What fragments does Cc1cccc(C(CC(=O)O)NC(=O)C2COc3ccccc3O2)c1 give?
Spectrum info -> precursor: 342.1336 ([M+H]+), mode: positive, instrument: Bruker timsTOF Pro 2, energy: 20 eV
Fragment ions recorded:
m/e;I(rel) %;Ion
180.066;100;C9H10NO3+
121.066;76;C8H9O+
135.045;47;C8H7O2+
282.113;31;C17H16NO3+
163.076;18;C10H11O2+
145.066;13;C10H9O+
163.039;11;C9H7O3+
164.035;7;C8H6NO3+
93.071;5;C7H9+
